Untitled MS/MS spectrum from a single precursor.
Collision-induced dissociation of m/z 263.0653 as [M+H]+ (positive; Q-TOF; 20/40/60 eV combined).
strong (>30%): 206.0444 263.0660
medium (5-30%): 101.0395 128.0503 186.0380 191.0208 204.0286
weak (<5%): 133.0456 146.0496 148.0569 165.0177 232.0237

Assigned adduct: [M+H]+. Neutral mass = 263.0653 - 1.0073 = 262.0580 Da.
Mass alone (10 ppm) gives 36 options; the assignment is C13H11FN2OS, error +1.6 ppm, RDBE 9.
Peak-by-peak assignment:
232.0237 C12H7FNOS+, loss of methylamine (CH5N)
206.0444 C11H9FNS+, loss of C2H3NO
204.0286 C11H7FNS+, loss of C2H5NO
Rough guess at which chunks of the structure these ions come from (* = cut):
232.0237 *C(=O)c1cnc(C=Cc2ccc(F)cc2)s1
206.0444 *c1cnc(C=Cc2ccc(F)cc2)s1
204.0286 *c1cnc(C=Cc2ccc(F)cc2)s1
Structure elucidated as c1cc(F)ccc1C=Cc1ncc(C(=O)NC)s1; its formula is C13H11FN2OS.
